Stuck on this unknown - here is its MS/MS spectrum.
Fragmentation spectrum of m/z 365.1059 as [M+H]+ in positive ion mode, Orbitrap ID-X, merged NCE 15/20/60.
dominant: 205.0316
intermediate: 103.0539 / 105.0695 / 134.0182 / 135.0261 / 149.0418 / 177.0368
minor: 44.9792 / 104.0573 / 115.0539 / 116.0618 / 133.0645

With [M+H]+ as the ion type, we get M = 365.1059 - 1.0073 = 364.0986.
Mass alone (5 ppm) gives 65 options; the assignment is C19H16N4O2S, error -2.1 ppm, RDBE 14.
So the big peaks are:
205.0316 C11H9O2S+, loss of C8H8N4
177.0368 C10H9OS+, loss of C9H8N4O
149.0418 C9H9S+, loss of C10H8N4O2
103.0539 C8H7+, loss of C11H10N4O2S
44.9792 CHS+, loss of C18H16N4O2
Result: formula C19H16N4O2S, SMILES Cc1ccc(-n2nnnc2SCc2cc(=O)oc3cc(C)ccc23)cc1
